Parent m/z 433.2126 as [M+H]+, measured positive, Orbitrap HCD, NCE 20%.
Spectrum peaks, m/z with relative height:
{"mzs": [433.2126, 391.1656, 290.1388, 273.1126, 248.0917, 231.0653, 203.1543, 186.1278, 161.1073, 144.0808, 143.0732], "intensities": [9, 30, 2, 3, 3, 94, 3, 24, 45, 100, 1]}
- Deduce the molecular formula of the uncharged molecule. C26H28N2O4
- In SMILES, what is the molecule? Cc1cc(=O)oc2cc(OC(C)C)c(CCC(=O)NCCc3c[nH]c4ccccc34)cc12
